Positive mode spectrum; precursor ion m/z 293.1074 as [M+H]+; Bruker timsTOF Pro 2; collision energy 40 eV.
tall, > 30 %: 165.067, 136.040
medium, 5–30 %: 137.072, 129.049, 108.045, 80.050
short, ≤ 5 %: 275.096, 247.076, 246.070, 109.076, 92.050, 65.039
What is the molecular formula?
C13H16N4O2S
Deduced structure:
Cc1nc(NC(=O)c2c(C)c(C)nn(C)c2=O)sc1C
